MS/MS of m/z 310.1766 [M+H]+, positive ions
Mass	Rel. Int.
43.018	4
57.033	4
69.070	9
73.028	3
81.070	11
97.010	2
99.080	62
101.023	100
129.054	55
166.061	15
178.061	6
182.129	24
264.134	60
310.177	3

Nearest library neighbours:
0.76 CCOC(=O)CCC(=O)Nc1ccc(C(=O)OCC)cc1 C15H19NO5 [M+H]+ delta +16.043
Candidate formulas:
C15H29ClFNS (0.0 ppm), C15H23N3O4 (+1.5 ppm), C8H20F5N7 (-2.3 ppm), C16H19N7 (-2.8 ppm), C13H28NO5P (-3.8 ppm); 12 CHNOPSFCl formulas within 5 ppm
Write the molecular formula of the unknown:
C15H23N3O4
Can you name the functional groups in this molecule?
ester, amide, pyrazole
Proposed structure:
CCOC(=O)CCC(=O)Nc1cnn(CC2CCOCC2)c1
Instrument:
Orbitrap ID-X
Energy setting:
NCE 30%
